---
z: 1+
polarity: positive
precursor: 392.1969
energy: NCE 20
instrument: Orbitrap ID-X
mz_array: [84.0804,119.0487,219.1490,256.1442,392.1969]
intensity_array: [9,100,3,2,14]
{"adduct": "[M+H]+", "neutral_mass": "391.1896", "candidate_formulas": "C23H25N3O3 (+0.1 ppm), C15H27ClFN7O2 (-0.7 ppm), C13H26FN9O2S (-4.6 ppm); 38 CHNOPSFCl formulas within 5 ppm", "formula": "C23H25N3O3", "smiles": "Cc1ccc(C(=O)N2CCC(NC(=O)Cc3ccc4c(c3)NC(=O)C4)CC2)cc1"}
